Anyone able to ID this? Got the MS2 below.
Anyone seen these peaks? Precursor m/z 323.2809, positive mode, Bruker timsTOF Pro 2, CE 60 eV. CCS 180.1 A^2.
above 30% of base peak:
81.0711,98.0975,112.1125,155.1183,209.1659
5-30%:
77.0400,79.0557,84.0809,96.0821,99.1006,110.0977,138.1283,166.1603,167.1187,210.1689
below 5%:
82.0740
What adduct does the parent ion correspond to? [M+H]+. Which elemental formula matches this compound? C18H34N4O. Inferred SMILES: CC(NC(=O)NC1CCCCC1N)C1CCCN(C2CCC2)C1.
